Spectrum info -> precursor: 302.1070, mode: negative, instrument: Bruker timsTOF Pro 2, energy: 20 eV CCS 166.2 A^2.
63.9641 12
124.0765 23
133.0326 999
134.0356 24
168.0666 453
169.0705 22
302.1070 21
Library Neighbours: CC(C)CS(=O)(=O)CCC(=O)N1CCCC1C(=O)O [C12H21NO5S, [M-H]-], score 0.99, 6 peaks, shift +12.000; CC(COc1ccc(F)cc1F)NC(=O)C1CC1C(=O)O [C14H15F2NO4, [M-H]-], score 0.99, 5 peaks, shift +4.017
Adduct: [M-H]-
Formula: C13H21NO5S
Fragments: 168.0666 C8H10NO3-; 133.0326 C5H9O2S-
Smiles: O=C(O)C1CCCN1C(=O)CCS(=O)(=O)C1CCCC1
